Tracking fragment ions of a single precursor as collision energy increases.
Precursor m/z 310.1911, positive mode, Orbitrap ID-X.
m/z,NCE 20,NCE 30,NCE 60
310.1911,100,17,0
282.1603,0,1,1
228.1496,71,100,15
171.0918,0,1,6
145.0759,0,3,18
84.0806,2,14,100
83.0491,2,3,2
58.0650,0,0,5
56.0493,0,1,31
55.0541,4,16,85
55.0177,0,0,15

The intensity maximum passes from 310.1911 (C19H24N3O+) at low energy to 84.0806 (C5H10N+) at high energy.
Adduct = [M+H]+
Fragments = 228.1496 C14H18N3+; 145.0759 C9H9N2+; 84.0806 C5H10N+; 56.0493 C3H6N+; 55.0541 C4H7+; 55.0177 C3H3O+
Formula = C19H23N3O
Name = 1-CYCLOBUTANECARBONYL-4-(1-PHENYL-1H-PYRAZOL-4-YL)PIPERIDINE
Smiles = O=C(C1CCC1)N1CCC(c2cnn(-c3ccccc3)c2)CC1
